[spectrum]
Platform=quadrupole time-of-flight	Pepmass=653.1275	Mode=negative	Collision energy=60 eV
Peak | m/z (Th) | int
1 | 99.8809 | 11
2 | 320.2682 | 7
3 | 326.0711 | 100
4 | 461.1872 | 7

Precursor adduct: [2M-H]-. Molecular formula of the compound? C16H13N3O3S.
